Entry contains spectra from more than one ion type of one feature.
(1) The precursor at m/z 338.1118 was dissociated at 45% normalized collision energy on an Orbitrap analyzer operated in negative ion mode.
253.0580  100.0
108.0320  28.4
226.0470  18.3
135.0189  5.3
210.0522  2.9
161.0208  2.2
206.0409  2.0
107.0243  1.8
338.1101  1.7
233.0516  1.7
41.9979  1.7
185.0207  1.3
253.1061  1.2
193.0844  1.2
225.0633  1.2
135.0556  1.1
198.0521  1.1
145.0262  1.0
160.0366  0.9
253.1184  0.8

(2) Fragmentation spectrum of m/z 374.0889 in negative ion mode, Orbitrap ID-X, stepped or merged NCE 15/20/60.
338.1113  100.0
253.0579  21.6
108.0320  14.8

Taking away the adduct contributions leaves 339.1191 from 338.1118 as [M-H]-, 339.1195 from 374.0889 as [M+Cl]-.
FORMULA	C16H16F3N3O2
SMILES	CC(N)CC(=O)Nc1ccc(Oc2ccc(C(F)(F)F)cc2)nc1
